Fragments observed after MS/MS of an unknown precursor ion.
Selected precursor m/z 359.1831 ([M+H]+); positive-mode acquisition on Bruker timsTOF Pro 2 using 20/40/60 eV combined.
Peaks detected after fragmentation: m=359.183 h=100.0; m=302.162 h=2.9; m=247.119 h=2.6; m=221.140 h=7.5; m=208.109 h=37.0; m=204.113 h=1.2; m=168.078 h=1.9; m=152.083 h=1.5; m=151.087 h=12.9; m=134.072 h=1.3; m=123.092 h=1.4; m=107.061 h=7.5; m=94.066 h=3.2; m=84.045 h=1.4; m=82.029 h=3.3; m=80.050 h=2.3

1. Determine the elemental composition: C17H22N6O3
2. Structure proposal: Cn1c(N2CCC(NC(=O)C3(n4cccn4)CC3)C2)cc(=O)n(C)c1=O
